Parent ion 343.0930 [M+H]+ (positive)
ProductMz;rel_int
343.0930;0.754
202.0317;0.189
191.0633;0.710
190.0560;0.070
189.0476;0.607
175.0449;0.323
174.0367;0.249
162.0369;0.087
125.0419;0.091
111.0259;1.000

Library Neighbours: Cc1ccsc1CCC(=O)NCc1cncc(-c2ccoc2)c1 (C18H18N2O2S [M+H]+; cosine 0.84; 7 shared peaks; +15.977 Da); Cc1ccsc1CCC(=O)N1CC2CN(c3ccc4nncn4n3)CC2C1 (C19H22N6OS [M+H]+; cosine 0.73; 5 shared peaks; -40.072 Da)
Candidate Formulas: C18H18N2OS2 (-1.0 ppm), C11H15N6O5P (+4.6 ppm), C10H17ClF2N6OS (+4.7 ppm); 49 CHNOPSFCl formulas within 5 ppm
Formula: C18H18N2OS2
Groups: amide; pyridine; thiophene
Smiles: Cc1ccsc1CCC(=O)NCc1ccnc(-c2ccsc2)c1
Instrument: Orbitrap ID-X
Collision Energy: 45% (normalized)
